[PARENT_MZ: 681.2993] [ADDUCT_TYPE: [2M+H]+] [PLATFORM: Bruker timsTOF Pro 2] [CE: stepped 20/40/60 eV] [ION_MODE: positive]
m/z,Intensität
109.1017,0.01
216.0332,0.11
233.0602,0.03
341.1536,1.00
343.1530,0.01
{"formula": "C16H24N2O4S", "fragments": "216.0332 C8H10NO4S+", "smiles": "Cc1oc(S(=O)(=O)N(C)C)cc1C(=O)N1CCC2CCCCC21", "name": "N,N,5-trimethyl-4-(octahydro-1H-indole-1-carbonyl)furan-2-sulfonamide"}
